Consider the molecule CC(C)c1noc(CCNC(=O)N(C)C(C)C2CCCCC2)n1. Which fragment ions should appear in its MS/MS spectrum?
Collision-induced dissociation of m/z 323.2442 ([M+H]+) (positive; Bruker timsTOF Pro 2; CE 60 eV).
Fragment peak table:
#m/z|rel. int.|assignment
67.0545|33|C5H7+
69.0703|999|C5H9+
70.0291|40|C3H4NO+
111.1169|55|C8H15+
127.0870|70|C6H11N2O+
CCS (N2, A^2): 182.8
